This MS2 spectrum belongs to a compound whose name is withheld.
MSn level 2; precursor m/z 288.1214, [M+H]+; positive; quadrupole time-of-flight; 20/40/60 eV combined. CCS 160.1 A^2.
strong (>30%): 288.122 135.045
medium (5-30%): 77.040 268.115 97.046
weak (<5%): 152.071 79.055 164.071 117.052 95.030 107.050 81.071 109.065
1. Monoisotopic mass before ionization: 287.1133
2. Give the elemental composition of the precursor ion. C14H17F3NO2+
3. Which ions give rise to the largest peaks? 268.115 C14H16F2NO2+; 135.045 C8H7O2+
4. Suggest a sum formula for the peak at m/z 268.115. C14H16F2NO2+
5. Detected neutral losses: FH (hydrogen fluoride) to 268.115
6. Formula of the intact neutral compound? C14H16F3NO2
7. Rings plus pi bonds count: 6
8. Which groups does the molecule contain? amide; furan; trifluoromethyl
9. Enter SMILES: O=C(NCC1(C(F)(F)F)CCC1)c1occ2c1CCC2
